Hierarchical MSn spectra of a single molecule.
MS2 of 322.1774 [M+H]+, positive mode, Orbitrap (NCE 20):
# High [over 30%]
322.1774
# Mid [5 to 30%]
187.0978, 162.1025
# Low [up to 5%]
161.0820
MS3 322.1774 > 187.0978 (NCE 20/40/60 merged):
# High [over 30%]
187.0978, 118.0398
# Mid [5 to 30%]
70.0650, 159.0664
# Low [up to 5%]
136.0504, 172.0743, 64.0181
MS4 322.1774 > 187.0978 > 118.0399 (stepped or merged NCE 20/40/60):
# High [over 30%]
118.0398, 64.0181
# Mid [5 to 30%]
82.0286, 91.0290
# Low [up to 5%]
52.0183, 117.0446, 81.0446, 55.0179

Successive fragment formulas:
C17H20N7+ -(C7H9N3)-> C10H11N4+ -(C4H7N)-> C6H4N3+
Question: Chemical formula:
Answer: C17H19N7
Question: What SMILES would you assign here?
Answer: c1nc2c(c(N3CCN(c4ncnc5[nH]ccc45)CC3)n1)CCC2
